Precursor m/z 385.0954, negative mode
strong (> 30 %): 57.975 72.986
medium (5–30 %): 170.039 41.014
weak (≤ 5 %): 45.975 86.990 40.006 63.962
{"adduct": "[M-H]-", "formula": "C16H17F3N4O2S", "smiles": "CC(NC(=O)Nc1nnc(C2CCCO2)s1)c1cccc(C(F)(F)F)c1", "instrument": "Orbitrap ID-X", "collision_energy": "NCE 60"}
